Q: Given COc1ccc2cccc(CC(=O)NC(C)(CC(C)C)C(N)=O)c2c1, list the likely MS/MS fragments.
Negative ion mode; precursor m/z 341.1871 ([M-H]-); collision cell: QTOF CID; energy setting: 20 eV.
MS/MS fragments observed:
# mz	I(rel)	annotation
141.0710	0.04	C11H9-
143.1189	0.26	C7H15N2O-
156.0583	0.23	C11H8O-
169.0982	1.00	C8H13N2O2-
171.0815	0.51	C12H11O-
197.0607	0.17	C13H9O2-
341.1876	0.41	C20H25N2O3-
Ion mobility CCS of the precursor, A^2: 181.3
